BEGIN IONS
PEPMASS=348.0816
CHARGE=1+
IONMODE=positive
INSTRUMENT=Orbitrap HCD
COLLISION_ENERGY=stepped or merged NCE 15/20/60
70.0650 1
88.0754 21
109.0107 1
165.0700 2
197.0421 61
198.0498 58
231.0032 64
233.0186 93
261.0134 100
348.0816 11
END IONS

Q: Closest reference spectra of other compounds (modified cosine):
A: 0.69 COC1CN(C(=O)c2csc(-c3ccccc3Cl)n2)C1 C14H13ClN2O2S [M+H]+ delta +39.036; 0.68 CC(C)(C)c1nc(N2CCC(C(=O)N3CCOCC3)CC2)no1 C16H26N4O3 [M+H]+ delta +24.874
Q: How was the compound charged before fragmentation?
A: [M+H]+
Q: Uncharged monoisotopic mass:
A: 347.0747
Q: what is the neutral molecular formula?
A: C18H18ClNO2S
Q: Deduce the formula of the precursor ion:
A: C18H19ClNO2S+
Q: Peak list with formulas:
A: 261.0134 C14H10ClOS+, 233.0186 C13H10ClS+, 231.0032 C13H8ClS+, 198.0498 C13H10S+, 197.0421 C13H9S+, 88.0754 C4H10NO+
Q: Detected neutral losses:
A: C4H9NO (morpholine) to 261.0134
Q: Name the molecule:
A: 4-{[5-chloro-2-(phenylsulfanyl)phenyl]acetyl}morpholine
Q: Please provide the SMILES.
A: c1(CC(=O)N2CCOCC2)cc(Cl)ccc1Sc1ccccc1
